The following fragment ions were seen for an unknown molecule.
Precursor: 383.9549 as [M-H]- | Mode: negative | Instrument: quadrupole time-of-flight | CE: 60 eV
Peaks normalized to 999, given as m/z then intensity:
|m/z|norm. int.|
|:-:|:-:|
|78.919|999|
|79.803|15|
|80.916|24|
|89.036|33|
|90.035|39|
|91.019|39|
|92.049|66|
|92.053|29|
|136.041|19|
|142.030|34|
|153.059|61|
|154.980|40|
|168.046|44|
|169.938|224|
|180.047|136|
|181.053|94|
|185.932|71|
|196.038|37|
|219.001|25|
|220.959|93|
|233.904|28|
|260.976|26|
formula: C14H12BrNO5S
smiles: COc1cc(S(=O)(=O)Nc2ccc(C(=O)O)cc2)ccc1Br
name: 4-(4-bromo-3-methoxybenzenesulfonamido)benzoic acid
